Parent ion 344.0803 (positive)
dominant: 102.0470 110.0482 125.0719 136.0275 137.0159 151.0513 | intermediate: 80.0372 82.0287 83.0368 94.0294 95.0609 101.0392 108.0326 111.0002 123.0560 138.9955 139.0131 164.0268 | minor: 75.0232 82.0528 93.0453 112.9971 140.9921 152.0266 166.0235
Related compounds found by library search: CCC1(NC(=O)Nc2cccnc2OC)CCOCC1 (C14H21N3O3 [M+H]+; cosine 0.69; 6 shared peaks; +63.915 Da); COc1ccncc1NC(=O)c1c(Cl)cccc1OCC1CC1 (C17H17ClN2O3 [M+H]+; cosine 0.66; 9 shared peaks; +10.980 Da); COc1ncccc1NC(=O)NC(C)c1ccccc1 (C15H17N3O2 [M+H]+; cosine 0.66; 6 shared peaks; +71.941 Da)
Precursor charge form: [M+H]+
Elemental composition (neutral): C17H14ClN3O3
Peak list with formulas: 125.0719 C6H9N2O+, 123.0560 C6H7N2O+, 83.0368 C4H5NO+
What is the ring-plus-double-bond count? 12
Give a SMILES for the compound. COc1ccncc1NC(=O)Cc1coc(-c2ccc(Cl)cc2)n1
Instrument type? Bruker timsTOF Pro 2
CE: 60 eV
Collision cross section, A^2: 180.8
